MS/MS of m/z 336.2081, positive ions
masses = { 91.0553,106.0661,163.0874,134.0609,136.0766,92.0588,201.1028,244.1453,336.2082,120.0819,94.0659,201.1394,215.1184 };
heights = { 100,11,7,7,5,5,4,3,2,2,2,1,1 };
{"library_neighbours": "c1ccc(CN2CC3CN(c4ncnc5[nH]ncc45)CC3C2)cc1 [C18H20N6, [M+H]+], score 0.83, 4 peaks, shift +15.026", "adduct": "[M+H]+", "formula": "C21H25N3O", "smiles": "CCc1ccnc(C(=O)N2CC3CN(Cc4ccccc4)CC3C2)c1", "instrument": "Bruker timsTOF Pro 2", "collision_energy": "40 eV", "ccs": "188.0"}
